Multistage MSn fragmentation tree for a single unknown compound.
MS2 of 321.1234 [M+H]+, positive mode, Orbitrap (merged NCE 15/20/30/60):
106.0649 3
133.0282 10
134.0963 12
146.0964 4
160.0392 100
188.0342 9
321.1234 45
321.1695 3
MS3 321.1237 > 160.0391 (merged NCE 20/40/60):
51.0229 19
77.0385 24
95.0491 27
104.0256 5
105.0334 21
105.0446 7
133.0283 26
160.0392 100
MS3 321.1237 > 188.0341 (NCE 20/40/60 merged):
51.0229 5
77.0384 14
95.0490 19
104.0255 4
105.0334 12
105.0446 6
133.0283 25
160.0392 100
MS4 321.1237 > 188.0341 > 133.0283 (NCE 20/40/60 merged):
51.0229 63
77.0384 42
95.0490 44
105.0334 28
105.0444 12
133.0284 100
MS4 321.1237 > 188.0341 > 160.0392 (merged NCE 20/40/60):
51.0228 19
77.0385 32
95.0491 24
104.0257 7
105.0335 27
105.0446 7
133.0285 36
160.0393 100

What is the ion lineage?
C19H17N2O3+ -(C10H11NO)-> C9H6NO2+
C19H17N2O3+ -(C9H11N)-> C10H6NO3+ -(C2HNO)-> C8H5O2+
C19H17N2O3+ -(C9H11N)-> C10H6NO3+ -(CO)-> C9H6NO2+
What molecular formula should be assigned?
C19H16N2O3
What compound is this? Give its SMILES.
O=C1c2ccccc2C(=O)N1CC(=O)N1CCCc2ccccc21
